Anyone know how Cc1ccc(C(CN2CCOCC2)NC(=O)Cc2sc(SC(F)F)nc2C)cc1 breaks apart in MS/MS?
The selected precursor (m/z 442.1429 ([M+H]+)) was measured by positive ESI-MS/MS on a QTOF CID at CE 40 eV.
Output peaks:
* 105.0706 (2.8%)
* 117.0704 (7.0%)
* 119.0862 (11.0%)
* 134.0972 (99.7%)
* 143.9942 (9.1%)
* 158.0972 (2.1%)
* 189.1149 (2.0%)
* 193.9909 (21.7%)
* 195.9874 (2.3%)
* 204.1388 (100.0%)
* 221.9860 (6.3%)
* 355.0748 (7.8%)
